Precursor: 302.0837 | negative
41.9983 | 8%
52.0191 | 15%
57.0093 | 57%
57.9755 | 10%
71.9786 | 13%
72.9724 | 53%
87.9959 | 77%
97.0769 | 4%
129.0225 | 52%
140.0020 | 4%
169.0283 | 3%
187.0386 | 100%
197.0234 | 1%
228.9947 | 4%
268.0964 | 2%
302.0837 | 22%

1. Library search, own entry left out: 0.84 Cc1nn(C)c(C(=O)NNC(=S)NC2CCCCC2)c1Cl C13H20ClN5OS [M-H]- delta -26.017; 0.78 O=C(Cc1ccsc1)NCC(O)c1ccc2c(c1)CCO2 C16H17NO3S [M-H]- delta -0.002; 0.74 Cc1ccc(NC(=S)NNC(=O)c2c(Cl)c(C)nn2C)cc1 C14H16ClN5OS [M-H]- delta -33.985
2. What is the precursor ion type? [M-H]-
3. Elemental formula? C11H18ClN5OS
4. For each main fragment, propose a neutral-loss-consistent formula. 187.0386 C6H8ClN4O-; 129.0225 C5H6ClN2-; 71.9786 CN2S-; 57.9755 CNS-; 57.0093 CHN2O-
5. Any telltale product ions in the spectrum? 41.9983 = cyanate
6. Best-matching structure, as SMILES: CCCCNC(=S)NNC(=O)c1c(Cl)c(C)nn1C
7. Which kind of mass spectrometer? Orbitrap ID-X, MSn scans merged into one pseudo-MS2
8. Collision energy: merged NCE 20/30/40/60
